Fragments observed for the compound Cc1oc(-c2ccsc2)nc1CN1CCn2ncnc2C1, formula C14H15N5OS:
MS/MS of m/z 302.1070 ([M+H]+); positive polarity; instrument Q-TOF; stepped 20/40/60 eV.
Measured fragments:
178.033	100
110.006	57
180.030	6
125.082	5
302.107	3
